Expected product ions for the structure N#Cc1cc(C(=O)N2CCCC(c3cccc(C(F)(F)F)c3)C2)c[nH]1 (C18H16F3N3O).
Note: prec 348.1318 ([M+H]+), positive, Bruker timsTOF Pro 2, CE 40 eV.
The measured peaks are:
low abundance (0-5%): 165.0512 [C10H7F2+], 91.0293 [C5H3N2+], 145.1018, 170.0969 [C12H12N+], 213.0893 [C12H12F3+], 308.1208 [C18H15FN3O+], 167.0680 | less abundant (5-30%): 185.0583 [C10H8F3+], 280.1257, 230.1158 [C12H15F3N+], 127.0360, 190.1037 | abundant (30-100%): 119.0248 [C6H3N2O+], 210.1095, 159.0423 [C8H6F3+]
Ion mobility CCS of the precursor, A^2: 258.2
